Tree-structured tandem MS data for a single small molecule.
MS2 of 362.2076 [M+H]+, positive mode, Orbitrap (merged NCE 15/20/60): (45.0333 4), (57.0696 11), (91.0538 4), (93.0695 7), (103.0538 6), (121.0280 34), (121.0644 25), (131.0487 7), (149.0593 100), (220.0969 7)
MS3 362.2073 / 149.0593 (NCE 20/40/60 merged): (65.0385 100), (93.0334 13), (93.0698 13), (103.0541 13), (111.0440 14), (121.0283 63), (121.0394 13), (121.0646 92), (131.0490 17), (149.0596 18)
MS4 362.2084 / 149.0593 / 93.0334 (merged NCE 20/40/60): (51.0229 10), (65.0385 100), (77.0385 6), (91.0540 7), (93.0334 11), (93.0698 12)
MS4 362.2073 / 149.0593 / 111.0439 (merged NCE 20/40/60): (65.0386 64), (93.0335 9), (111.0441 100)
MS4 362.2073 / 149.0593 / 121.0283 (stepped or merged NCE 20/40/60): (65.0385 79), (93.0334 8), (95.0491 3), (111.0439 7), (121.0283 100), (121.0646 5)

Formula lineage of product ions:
C19H28N3O4+, minus C10H19N3O2 gives C9H9O2+, minus C3H4O gives C6H5O+
C19H28N3O4+, minus C10H19N3O2 gives C9H9O2+, minus C3H2 gives C6H7O2+
C19H28N3O4+, minus C10H19N3O2 gives C9H9O2+, minus C2H4 gives C7H5O2+
What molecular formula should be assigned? C19H27N3O4. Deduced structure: c1(C(=O)N(C)Cc2nc(C(C)OCC(C)C)no2)ccccc1OCC.
